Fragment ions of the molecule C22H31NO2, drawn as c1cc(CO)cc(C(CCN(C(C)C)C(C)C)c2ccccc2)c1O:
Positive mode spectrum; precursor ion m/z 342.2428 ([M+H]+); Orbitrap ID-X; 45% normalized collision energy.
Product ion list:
m/z;I(rel);Annotation
60.081;4;C3H10N+
72.081;16;C4H10N+
91.054;11;C7H7+
102.128;2;C6H16N+
105.033;3;C7H5O+
105.070;5;C8H9+
107.049;7;C7H7O+
117.070;5;C9H9+
133.065;19;C9H9O+
137.060;11;C8H9O2+
145.065;4;C10H9O+
163.075;17;C10H11O2+
167.086;5;C13H11+
195.081;34;C14H11O+
205.102;3;C16H13+
213.092;17;C14H13O2+
223.112;100;C16H15O+
300.197;6;C19H26NO2+
342.244;5;C22H32NO2+
